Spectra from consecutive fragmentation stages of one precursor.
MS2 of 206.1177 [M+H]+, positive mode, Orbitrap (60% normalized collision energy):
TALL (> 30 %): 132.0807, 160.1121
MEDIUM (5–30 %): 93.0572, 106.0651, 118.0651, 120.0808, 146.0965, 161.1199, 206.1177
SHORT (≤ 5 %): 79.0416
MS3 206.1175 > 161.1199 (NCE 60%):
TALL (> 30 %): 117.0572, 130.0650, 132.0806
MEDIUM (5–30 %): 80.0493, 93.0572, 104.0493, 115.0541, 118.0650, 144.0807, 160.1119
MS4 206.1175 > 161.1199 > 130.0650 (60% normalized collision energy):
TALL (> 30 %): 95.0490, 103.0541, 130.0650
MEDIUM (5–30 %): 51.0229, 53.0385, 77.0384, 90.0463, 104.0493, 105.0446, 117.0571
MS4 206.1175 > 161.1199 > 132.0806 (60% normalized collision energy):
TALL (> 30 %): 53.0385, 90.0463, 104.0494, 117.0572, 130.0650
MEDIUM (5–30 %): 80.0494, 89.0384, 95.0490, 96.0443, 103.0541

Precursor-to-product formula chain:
C12H16NO2+ -(CHO2)-> C11H15N+ -(C2H7)-> C9H8N+
C12H16NO2+ -(CHO2)-> C11H15N+ -(C2H5)-> C9H10N+
Q: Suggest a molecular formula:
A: C12H15NO2
Q: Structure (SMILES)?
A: OC(=O)C1(c2cccnc2)CCCCC1
